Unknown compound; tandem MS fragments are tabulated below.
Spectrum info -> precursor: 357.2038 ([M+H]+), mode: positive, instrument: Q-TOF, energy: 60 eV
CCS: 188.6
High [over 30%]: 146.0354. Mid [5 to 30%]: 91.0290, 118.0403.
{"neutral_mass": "356.1961", "precursor_ion": "C18H25N6O2+", "fragments": "146.0354 C7H4N3O+, 118.0403 C6H4N3+, 91.0290 C5H3N2+", "formula": "C18H24N6O2", "rdbe": "10", "groups": "amide, urea, piperazine, pyrazole, pyrimidine", "smiles": "O=C(NC1CCCCC1)N1CCN(C(=O)c2cnn3cccnc23)CC1"}
